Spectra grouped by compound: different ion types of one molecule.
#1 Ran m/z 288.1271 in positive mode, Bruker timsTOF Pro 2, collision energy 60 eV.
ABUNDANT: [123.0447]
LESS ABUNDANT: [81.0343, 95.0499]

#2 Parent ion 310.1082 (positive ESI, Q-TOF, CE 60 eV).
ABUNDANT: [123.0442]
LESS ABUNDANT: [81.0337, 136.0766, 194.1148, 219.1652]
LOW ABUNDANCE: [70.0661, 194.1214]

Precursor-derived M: 287.1198 from 288.1271 as [M+H]+; 287.1190 from 310.1082 as [M+Na]+.
What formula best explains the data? C13H21NO4S. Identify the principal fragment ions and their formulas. from the [M+Na]+ precursor, 136.0766 C8H10NO+, 123.0442 C7H7O2+, 81.0337 C5H5O+, 70.0661 C4H8N+. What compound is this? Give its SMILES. CCS(=O)(=O)CC(C)N(C)C(=O)c1cc(C)oc1C.
